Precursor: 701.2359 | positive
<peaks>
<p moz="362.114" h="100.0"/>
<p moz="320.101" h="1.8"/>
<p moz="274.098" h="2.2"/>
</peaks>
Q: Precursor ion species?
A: [2M+Na]+
Q: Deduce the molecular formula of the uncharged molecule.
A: C15H18FN3O5
Q: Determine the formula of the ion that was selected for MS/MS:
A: C30H36F2N6NaO10+
Q: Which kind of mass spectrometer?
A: Bruker timsTOF Pro 2
Q: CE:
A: 40 eV
Q: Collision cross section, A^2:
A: 246.5
